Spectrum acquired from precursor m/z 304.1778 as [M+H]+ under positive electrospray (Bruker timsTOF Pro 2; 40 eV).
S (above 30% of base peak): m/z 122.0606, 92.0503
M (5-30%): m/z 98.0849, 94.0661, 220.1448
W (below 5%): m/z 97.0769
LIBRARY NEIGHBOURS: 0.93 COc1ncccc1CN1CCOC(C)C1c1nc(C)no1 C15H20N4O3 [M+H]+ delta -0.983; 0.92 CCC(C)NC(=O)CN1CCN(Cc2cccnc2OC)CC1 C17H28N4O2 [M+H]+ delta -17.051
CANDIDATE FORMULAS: C15H21N5O2 (+3.3 ppm), C10H22ClN9 (+6.1 ppm), C12H25N5O2S (-7.8 ppm); 16 CHNOPSFCl formulas within 10 ppm
FORMULA: C15H21N5O2
SMILES: C1(c2nc(C)no2)CN(Cc2cccnc2OC)CCN1C
